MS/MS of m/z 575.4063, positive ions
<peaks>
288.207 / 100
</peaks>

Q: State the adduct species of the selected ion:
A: [2M+H]+
Q: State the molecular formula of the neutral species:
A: C17H25N3O
Q: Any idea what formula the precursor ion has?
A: C34H51N6O2+
Q: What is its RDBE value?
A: 7
Q: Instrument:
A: Bruker timsTOF Pro 2
Q: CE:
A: 20 eV
Q: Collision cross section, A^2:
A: 249.6
